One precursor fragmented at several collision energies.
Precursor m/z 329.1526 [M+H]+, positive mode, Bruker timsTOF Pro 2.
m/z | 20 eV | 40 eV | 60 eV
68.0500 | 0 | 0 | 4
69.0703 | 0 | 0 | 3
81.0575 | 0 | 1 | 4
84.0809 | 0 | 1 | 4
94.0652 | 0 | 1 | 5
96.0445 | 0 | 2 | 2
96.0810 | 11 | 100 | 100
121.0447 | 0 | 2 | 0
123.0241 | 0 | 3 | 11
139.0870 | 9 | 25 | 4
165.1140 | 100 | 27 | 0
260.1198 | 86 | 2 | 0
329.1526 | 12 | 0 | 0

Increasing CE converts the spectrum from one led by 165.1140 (C8H13N4+) to one led by 96.0810 (C6H10N+).
Question: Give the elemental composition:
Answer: C16H17FN6O
Question: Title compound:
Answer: 2-(4-fluorophenyl)-5-({2-[(1H-1,2,4-triazol-1-yl)methyl]pyrrolidin-1-yl}methyl)-1,3,4-oxadiazole
Question: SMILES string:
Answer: Fc1ccc(-c2nnc(CN3CCCC3Cn3cncn3)o2)cc1
